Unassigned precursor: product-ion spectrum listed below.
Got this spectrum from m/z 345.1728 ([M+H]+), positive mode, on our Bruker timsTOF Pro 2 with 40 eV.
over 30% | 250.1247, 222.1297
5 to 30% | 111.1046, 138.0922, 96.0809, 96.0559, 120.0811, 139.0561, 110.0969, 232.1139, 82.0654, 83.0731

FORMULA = C18H21FN4O2
GROUPS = amide; tertiary amine; benzene ring; piperidine; pyrimidine; aryl fluoride
SMILES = c1ccc(F)cc1OCCN1CCC(C(=O)Nc2ncccn2)CC1
NAME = 1-[2-(3-fluorophenoxy)ethyl]-N-(pyrimidin-2-yl)piperidine-4-carboxamide
